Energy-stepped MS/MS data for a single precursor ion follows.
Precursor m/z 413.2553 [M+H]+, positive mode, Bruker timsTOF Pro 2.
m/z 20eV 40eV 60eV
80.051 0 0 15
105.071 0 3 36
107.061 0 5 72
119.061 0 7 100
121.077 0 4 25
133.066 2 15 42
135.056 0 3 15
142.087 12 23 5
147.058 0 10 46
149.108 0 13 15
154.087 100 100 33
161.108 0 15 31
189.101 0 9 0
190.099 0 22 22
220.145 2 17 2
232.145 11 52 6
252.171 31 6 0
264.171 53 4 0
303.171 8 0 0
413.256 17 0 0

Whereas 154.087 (C8H12NO2+) is the most intense fragment under gentle conditions, 119.061 (C7H7N2+) prevails under harsh ones.
Fragmentation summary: 264.171 C14H22N3O2+; 252.171 C13H22N3O2+; 232.145 C13H18N3O+; 220.145 C12H18N3O+; 190.099 C10H12N3O+; 161.108 C10H13N2+; 154.087 C8H12NO2+; 149.108 C9H13N2+. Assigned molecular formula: C23H32N4O3. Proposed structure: COCCN1C(=O)CC(CNC(=O)c2cc(C)cc(C)c2)C1c1cnn(C(C)C)c1.
